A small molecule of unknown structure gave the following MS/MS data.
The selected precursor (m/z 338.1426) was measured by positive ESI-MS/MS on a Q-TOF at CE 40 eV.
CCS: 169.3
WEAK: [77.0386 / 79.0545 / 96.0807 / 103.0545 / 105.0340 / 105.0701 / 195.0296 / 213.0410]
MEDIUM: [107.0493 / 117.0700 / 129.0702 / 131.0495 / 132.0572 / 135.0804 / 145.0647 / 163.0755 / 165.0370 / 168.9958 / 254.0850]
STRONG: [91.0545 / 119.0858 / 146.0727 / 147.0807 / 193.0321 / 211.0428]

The [M+H]+ assignment implies a neutral mass of 338.1426 - 1.0073 = 337.1353 Da.
There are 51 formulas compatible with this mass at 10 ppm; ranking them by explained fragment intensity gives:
C17H23NO4S +1.6 ppm, 99%
C15H17F2N5O2 +0.9 ppm, 95%
C18H16FN5O +4.3 ppm, 91%
C11H24N5O3PS +4.7 ppm, 87%
C10H20FN7O3S +6.2 ppm, 87%
Fragment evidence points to C17H23NO4S; deviation +1.6 ppm, 7 rings plus double bonds.
Proposed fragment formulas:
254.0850 C12H16NO3S+, loss of C5H8O
211.0428 C10H11O3S+, loss of C7H13NO
193.0321 C10H9O2S+, loss of C7H15NO2
147.0807 C10H11O+, loss of C7H13NO3S
146.0727 C10H10O+, loss of C7H14NO3S
119.0858 C9H11+, loss of C8H13NO4S
91.0545 C7H7+, loss of C10H17NO4S; benzyl/tropylium
Bond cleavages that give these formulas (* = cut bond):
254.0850 *CCN(*)S(=O)(=O)c1cccc2c1OC(C)(C)C2
211.0428 *S(=O)(=O)c1cccc2c1OC(C)(C)C2
147.0807 *c1cccc2c1OC(C)(C)C2
146.0727 *c1cccc2c1OC(C)(C)C2
Compound: CC1(C)Cc2cccc(S(=O)(=O)N3CCOCC34CCC4)c2O1; Formula: C17H23NO4S
